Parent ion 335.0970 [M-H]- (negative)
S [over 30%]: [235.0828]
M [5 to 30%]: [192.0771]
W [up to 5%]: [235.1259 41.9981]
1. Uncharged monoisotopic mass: 336.1045
2. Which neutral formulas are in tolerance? C12H15F3N4O4 (-0.8 ppm), C12H19Cl2FN6 (+3.1 ppm), C15H17FN4O2S (-4.0 ppm); 40 CHNOPSFCl formulas within 5 ppm
3. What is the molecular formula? C12H15F3N4O4
4. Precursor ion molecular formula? C12H14F3N4O4-
5. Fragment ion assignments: 235.0828 C10H11N4O3-, 192.0771 C9H10N3O2-
6. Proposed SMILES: Cn1c(=O)cc(N2CCC(NC(=O)OCC(F)(F)F)C2)[nH]c1=O
7. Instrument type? Orbitrap ID-X
8. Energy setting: NCE 15%
